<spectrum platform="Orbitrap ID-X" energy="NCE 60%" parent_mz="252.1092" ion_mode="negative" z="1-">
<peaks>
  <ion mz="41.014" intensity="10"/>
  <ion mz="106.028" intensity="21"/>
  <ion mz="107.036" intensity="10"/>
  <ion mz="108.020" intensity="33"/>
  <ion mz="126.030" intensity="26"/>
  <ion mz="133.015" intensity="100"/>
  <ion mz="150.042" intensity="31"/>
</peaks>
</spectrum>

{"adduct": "[M-H]-", "neutral_mass": "253.1175", "precursor_ion": "C10H14N5O3-", "fragments": "150.042 C5H4N5O-, 133.015 C5HN4O-, 107.036 C4H3N4-, 106.028 C4H2N4-", "formula": "C10H15N5O3", "rdbe": "6", "name": "Omaciclovir", "smiles": "Nc1nc(=O)c2ncn(CC(CO)CCO)c2[nH]1"}
